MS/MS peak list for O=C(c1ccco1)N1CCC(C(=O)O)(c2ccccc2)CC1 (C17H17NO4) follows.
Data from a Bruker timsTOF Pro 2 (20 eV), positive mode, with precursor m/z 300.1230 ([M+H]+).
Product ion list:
254.118 <100>  300.123 <31>  124.040 <13>  95.013 <7>  143.086 <2>
